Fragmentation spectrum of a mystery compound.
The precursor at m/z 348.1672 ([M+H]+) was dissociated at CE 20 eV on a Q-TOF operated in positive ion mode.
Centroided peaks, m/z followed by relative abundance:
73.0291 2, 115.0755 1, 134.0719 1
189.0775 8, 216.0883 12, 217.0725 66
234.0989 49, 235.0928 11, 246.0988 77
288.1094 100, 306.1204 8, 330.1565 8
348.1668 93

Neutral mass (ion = [M+H]+): 348.1672 - 1.0073 = 347.1599 Da.
At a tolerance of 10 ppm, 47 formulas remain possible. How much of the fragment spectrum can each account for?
C16H21N5O4 +1.6 ppm, 100%
C16H29NO3S2 +3.0 ppm, 97%
C15H25NO8 +5.5 ppm, 97%
C14H18FN9O -5.5 ppm, 98%
Fragment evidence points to C16H21N5O4; deviation +1.6 ppm, 9 rings plus double bonds.
Top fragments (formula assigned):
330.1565 C16H20N5O3+, loss of water (H2O)
288.1094 C13H14N5O3+, loss of C3H8O
246.0988 C11H12N5O2+, loss of C5H10O2
234.0989 C10H12N5O2+, loss of C6H10O2
217.0725 C10H9N4O2+, loss of C6H13NO2
216.0883 C10H10N5O+, loss of C6H12O3
189.0775 C9H9N4O+, loss of C7H13NO3
Spectrum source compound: O=C(NCCC(=O)OCCC)c1cc(=O)n(-c2nc(C)cc(C)n2)[nH]1, C16H21N5O4.
